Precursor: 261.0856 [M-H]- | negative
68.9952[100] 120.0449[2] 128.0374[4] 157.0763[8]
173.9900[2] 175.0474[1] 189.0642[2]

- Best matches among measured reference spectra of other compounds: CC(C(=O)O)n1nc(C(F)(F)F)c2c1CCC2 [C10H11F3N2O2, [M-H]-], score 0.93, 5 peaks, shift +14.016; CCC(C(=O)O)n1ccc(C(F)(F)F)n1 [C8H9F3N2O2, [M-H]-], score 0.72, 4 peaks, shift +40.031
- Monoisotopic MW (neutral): 262.0929
- Best-fit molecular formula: C11H13F3N2O2
- Assigned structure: C1Cc2c(C(F)(F)F)nn(C(CC)C(=O)O)c2C1
- Which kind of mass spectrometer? Orbitrap ID-X
- CE: 60% (normalized)
